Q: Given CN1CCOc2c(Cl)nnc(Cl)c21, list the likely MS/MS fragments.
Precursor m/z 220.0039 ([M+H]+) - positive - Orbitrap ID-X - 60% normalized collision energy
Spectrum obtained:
42.0337=100 <C2H4N+>; 52.0180=11 <C3H2N+>; 56.0493=20 <C3H6N+>; 61.9789=9; 66.0335=9; 79.0288=21; 80.0128=21; 87.9946=11; 92.0492=9; 93.0445=22; 107.0237=10 <C5H3N2O+>; 115.0056=8 <C4H4ClN2+>; 115.9895=8; 120.0555=15 <C6H6N3+>; 148.0506=7 <C7H6N3O+>; 148.9668=9 <C4H3Cl2N2+>; 163.9539=12 <C4H2Cl2N2O+>; 175.9779=17 <C5H4Cl2N3+>; 178.9777=18 <C5H5Cl2N2O+>; 184.0274=20 <C7H7ClN3O+>
